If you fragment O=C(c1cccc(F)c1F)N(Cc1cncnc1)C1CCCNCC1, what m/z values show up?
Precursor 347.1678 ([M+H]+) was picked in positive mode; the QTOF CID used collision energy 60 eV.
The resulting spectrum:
(69.071,10)
(79.055,13)
(81.071,13)
(98.097,100)
(113.021,25)
(141.014,45)
(141.027,14)
(174.071,4)
Collision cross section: 181.4
